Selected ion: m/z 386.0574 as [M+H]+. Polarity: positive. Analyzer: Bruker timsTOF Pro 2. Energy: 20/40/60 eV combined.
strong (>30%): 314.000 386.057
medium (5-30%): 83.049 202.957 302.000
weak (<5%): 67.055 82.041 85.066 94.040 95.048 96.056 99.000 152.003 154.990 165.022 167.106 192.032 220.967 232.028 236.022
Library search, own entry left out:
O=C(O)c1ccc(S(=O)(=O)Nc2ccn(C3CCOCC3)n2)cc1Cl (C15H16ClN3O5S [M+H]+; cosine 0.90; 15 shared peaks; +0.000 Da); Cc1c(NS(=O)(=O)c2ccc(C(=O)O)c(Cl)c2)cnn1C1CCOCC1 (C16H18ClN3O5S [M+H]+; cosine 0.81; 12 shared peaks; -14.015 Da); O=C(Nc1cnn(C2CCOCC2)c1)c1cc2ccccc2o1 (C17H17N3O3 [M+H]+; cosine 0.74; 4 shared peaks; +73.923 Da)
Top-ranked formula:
C15H16ClN3O5S
Annotated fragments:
314.000 C11H9ClN3O4S+; 302.000 C10H9ClN3O4S+; 83.049 C5H7O+
RDBE:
9
Q: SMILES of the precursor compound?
O=C(O)c1ccc(S(=O)(=O)Nc2ccn(C3CCOCC3)n2)c(Cl)c1
